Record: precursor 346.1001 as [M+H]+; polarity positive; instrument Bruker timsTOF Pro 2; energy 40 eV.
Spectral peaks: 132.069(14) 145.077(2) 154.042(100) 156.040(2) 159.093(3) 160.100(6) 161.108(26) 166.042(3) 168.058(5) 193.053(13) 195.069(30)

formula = C14H20ClN3O3S
smiles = N1(S(=O)(=O)N2CCN(c3ccccc3Cl)CC2)CCOCC1
name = 4-{[4-(2-chlorophenyl)piperazin-1-yl]sulfonyl}morpholine
